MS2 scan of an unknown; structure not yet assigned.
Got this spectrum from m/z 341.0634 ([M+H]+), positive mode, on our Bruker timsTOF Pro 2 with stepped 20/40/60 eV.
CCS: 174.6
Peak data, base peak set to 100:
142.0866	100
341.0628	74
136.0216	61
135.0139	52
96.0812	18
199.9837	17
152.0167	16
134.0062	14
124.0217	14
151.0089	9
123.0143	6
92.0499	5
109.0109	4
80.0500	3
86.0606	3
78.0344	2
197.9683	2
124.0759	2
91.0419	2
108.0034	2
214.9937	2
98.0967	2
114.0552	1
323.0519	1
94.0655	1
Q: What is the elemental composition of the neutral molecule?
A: C14H16N2O4S2
Q: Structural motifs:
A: carboxylic acid; sulfonamide; pyridine; pyrrolidine; thiophene
Q: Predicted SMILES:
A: CCC1C(C(=O)O)CCN1S(=O)(=O)c1cnc2ccsc2c1
